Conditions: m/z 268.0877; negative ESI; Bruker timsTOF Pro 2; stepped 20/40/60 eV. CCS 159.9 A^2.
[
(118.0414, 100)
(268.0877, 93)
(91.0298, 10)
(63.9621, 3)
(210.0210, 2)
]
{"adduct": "[M-H]-", "neutral_mass": "269.0946", "candidate_formulas": "C10H15N5O2S (+1.2 ppm), C9H17ClFN3O3 (+2.7 ppm), C8H20N3O3PS (-4.9 ppm), C10H12FN5O3 (+9.5 ppm); 20 CHNOPSFCl formulas within 10 ppm", "formula": "C10H15N5O2S", "precursor_ion": "C10H14N5O2S-", "groups": "sulfonamide, pyridine", "smiles": "CCN(C)S(=O)(=O)NCc1nnc2ccccn12"}
